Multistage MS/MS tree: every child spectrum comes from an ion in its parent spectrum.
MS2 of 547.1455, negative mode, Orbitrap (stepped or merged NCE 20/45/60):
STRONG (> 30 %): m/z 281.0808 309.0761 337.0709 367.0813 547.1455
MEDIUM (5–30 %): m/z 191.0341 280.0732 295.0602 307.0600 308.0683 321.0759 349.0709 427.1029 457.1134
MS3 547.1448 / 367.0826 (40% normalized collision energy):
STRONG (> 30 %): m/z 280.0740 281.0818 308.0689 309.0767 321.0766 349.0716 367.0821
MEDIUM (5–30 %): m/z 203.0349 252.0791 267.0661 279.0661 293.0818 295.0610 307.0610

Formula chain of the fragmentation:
C26H27O13-, minus C6H12O6 gives C20H15O7-
Question: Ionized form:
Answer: [M-H]-
Question: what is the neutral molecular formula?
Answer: C26H28O13
Question: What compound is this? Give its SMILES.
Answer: O=c1cc(-c2ccccc2)oc2c(C3OCC(O)C(O)C3O)c(O)c(C3OC(CO)C(O)C(O)C3O)c(O)c12
Question: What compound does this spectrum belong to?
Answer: Chrysin 6-C-glucoside 8-C-arabinoside
Question: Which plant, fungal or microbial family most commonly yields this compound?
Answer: Lamiaceae
